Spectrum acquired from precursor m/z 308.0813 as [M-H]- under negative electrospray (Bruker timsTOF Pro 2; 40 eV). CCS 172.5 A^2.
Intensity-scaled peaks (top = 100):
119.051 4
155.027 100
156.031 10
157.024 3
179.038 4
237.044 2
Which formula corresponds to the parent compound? C14H16ClN3O3. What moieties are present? amide; benzene ring; aryl chloride. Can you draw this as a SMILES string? CCc1nonc1NC(=O)COc1cc(C)c(Cl)c(C)c1. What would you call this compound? 2-(4-chloro-3,5-dimethylphenoxy)-N-(4-ethyl-1,2,5-oxadiazol-3-yl)acetamide.
